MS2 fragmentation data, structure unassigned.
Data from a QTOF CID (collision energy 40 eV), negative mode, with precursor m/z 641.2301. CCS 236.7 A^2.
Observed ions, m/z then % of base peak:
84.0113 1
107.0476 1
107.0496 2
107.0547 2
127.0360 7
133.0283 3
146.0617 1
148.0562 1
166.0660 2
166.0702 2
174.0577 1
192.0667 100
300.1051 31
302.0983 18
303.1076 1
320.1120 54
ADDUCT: [2M-H]-
NEUTRAL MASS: 321.1176
PRECURSOR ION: C34H33F4N2O6-
FRAGMENTS: 192.0667 C10H10NO3-
FORMULA: C17H17F2NO3
RDBE: 9
GROUPS: amide, phenol, alcohol, benzene ring, aryl fluoride
SMILES: c1c(O)cccc1CC(=O)NCC(O)Cc1ccc(F)cc1F
NAME: N-[3-(2,4-difluorophenyl)-2-hydroxypropyl]-2-(3-hydroxyphenyl)acetamide
